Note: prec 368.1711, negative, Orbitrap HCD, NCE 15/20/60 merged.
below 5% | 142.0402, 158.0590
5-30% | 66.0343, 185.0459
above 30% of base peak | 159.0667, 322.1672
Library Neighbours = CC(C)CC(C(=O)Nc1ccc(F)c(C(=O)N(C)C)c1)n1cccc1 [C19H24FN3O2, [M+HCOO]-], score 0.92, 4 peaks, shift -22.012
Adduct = [M+HCOO]-
Formula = C18H21N5O
Fragments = 322.1672 C18H20N5O-; 185.0459 C9H5N4O-; 159.0667 C8H7N4-
Neutral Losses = CH2O2 (formic acid from the adduct) to 322.1672
Smiles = c1(-c2cccc(NC(=O)C(CC(C)C)n3cccc3)c2)ncn[nH]1
